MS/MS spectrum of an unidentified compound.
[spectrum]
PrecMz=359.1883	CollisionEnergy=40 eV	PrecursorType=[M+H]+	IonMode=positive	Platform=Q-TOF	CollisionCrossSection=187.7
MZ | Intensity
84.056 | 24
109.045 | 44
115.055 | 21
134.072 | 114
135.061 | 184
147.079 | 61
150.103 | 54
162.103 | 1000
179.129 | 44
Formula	C19H23FN4O2
Smiles	Cc1nnc(C2CC(O)C(CNC(=O)CC=Cc3ccccc3F)C2)[nH]1
